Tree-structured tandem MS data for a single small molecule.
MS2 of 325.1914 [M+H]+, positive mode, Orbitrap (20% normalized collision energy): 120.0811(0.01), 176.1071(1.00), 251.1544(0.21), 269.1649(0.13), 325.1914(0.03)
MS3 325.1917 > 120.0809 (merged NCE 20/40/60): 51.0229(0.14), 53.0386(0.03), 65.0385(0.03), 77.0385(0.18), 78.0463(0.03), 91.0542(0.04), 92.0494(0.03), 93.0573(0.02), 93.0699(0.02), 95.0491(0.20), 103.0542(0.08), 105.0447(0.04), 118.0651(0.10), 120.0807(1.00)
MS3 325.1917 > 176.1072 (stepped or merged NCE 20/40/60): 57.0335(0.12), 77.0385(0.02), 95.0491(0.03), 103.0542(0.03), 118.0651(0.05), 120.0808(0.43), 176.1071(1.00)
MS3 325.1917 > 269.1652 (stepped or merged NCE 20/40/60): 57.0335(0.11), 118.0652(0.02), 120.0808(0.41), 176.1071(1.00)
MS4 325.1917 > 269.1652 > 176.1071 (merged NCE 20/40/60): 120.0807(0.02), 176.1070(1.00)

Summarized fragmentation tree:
C20H25N2O2+ -(C12H15NO2)-> C8H10N+
C20H25N2O2+ -(C9H11NO)-> C11H14NO+
C20H25N2O2+ -(C3H4O)-> C17H21N2O+ -(C6H7N)-> C11H14NO+
FORMULA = C20H24N2O2
SMILES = CCC(=O)N(CCN(C(=O)CC)c1ccccc1)c1ccccc1
NAME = N-phenyl-N-[2-(propionylanilino)ethyl]propanamide
